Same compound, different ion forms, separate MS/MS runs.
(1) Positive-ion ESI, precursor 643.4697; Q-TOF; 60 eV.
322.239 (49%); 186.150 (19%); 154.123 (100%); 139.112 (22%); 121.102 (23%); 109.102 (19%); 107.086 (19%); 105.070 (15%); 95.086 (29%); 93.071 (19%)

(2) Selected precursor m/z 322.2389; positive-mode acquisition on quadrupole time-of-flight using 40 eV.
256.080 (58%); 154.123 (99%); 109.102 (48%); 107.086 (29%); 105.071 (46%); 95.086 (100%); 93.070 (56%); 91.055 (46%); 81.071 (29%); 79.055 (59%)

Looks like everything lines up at 321.2312 from 643.4697 as [2M+H]+; 321.2316 from 322.2389 as [M+H]+ neutral.
What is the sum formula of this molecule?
C19H31NO3
Top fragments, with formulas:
from the [2M+H]+ precursor, 322.239 C19H32NO3+; 154.123 C9H16NO+; 139.112 C9H15O+; 121.102 C9H13+; 95.086 C7H11+
In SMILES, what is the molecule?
C1CC(CO)(C(NC(=O)CC2CC3CCC2C3)C2CC2)CCO1
